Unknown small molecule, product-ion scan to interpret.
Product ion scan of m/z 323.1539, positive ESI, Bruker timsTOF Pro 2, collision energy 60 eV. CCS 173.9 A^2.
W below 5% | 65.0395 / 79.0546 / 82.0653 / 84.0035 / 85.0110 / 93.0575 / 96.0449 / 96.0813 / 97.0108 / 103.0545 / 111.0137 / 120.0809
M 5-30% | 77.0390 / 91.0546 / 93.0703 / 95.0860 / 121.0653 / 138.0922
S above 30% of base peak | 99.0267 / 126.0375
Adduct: [M+H]+
Formula: C15H22N4O2S
Smiles: CCc1cnc(CNC(=O)NC23CCCCC2NC(=O)C3)s1
Name: rac-1-[(3aR,7aS)-2-oxo-octahydro-1H-indol-3a-yl]-3-[(5-ethyl-1,3-thiazol-2-yl)methyl]urea
